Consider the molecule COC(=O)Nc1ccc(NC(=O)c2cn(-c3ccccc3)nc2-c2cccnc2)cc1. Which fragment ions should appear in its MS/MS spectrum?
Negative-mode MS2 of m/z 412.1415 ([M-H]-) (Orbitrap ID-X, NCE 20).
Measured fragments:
- HIGH: 191.046 [C9H7N2O3-], 412.141 [C23H18N5O3-]
- MID: 159.019 [C8H3N2O2-], 220.087 [C14H10N3-], 380.115 [C22H14N5O2-]
